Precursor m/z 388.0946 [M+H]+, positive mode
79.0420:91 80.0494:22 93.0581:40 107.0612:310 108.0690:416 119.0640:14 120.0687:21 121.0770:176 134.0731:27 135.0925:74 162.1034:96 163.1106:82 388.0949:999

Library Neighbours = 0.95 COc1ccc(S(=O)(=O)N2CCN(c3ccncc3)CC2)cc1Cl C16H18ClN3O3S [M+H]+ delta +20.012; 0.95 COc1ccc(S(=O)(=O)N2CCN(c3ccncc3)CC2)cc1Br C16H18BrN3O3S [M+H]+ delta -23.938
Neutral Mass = 387.0864
Candidate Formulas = C19H18NO6P (+0.4 ppm), C16H16F3N3O3S (+2.3 ppm), C15H18FN3O6S (-7.0 ppm); 163 CHNOPSFCl formulas within 10 ppm
Formula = C16H16F3N3O3S
Precursor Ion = C16H17F3N3O3S+
Fragments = 79.0420 C5H5N+
Rdbe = 9
Smiles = O=S(=O)(c1ccc(OC(F)(F)F)cc1)N1CCN(c2ccncc2)CC1
Instrument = Bruker timsTOF Pro 2
Collision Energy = 20/40/60 eV combined
Ccs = 187.9
